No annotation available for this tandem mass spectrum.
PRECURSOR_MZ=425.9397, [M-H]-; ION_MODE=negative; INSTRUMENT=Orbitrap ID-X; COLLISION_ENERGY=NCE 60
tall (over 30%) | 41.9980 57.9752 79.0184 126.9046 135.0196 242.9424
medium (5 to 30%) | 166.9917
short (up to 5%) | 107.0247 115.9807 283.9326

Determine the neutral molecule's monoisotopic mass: 426.9488
Identify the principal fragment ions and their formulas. 126.9046 I-; 57.9752 CNS-; 41.9980 CNO-
Annotation, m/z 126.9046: I-
Identify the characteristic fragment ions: 126.9046 = iodide; 41.9980 = cyanate
Formula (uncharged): C14H10IN3O3S
How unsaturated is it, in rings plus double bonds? 11
Molecule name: 2-{[5-(2-furyl)-1,3,4-oxadiazol-2-yl]sulfanyl}-N-(4-iodophenyl)acetamide
Annotated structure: c1cc(I)ccc1NC(=O)CSc1nnc(-c2ccco2)o1
